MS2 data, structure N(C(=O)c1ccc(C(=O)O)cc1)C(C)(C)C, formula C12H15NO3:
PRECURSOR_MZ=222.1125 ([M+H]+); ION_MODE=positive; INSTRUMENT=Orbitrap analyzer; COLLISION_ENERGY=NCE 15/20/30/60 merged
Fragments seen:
44.0129 10; 57.0697 6; 65.0383 14; 79.0539 16; 95.0488 7; 105.0332 5; 121.0281 4; 139.0387 4; 149.0231 11; 166.0498 100; 222.1127 8
